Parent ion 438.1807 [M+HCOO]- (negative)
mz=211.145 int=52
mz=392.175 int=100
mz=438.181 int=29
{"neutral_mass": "393.1819", "formula": "C20H28ClN3O3", "fragments": "392.175 C20H27ClN3O3-; 211.145 C11H19N2O2-", "neutral_losses": "CH2O2 (formic acid from the adduct) to 392.175", "smiles": "CC(=O)N1CCN(C(=O)NCCc2cccc(Cl)c2)CCC12CCOCC2", "instrument": "Bruker timsTOF Pro 2", "collision_energy": "20 eV", "ccs": "202.9"}
